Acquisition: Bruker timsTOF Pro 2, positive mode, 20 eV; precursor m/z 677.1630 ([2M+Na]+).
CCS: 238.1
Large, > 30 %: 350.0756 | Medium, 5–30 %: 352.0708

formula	C11H16F3N3O3S
